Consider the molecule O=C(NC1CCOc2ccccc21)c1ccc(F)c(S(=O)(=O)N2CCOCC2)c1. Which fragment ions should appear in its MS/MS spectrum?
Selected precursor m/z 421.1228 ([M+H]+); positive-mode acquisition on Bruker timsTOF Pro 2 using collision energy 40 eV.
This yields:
[133.066,1.00] | [105.069,0.14] [C8H9+] | [105.066,0.12] | [291.061,0.12] [C14H12FN2O2S+]
Collision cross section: 201.9
